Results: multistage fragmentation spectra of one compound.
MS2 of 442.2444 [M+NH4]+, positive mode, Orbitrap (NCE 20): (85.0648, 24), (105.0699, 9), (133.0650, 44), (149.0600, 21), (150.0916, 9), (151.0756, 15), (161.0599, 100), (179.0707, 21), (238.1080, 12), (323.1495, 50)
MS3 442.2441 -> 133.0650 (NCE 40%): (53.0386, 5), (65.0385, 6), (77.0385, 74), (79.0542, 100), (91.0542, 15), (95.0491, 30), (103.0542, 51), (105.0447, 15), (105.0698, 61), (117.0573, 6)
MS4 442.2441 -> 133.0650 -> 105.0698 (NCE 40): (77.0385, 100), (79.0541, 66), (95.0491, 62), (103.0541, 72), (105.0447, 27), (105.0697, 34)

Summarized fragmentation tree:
C22H36NO8+ -(C13H27NO7)-> C9H9O+ -(CO)-> C8H9+
Formula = C22H32O8
Class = Monoterpenoids
Smiles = CC(=O)OC1CC2C(COC(=O)CC(C)C)=COC(OC(=O)CC(C)C)C2C12CO2
Name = Didrovaltrate
